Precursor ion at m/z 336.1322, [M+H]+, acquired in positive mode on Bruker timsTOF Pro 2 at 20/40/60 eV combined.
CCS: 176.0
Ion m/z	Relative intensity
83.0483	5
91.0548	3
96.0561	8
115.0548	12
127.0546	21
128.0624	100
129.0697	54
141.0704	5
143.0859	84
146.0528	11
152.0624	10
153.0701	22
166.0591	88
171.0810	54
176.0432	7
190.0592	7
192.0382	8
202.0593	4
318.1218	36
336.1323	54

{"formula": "C17H16F3N3O", "groups": "amide; benzene ring; pyrazole; trifluoromethyl", "smiles": "n1c(NC(=O)C2CC23CCc2ccccc23)ccn1CC(F)(F)F"}
